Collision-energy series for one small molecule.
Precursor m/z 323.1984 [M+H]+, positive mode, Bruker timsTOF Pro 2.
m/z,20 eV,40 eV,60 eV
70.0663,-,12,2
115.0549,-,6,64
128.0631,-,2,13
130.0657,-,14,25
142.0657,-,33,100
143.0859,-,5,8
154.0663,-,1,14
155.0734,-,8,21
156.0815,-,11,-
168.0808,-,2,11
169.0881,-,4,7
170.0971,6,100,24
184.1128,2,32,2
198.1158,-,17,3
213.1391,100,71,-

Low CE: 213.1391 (C14H17N2+) most intense. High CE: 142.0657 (C10H8N+) most intense.
- Note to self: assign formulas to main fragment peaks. 213.1391 C14H17N2+, 198.1158 C13H14N2+, 184.1128 C13H14N+, 170.0971 C12H12N+, 168.0808 C12H10N+, 156.0815 C11H10N+, 155.0734 C11H9N+, 154.0663 C11H8N+
- Assigned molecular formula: C18H22N6
- Structural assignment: c1ccc2c(C3CCN(Cc4nnnn4C4CC4)CC3)c[nH]c2c1
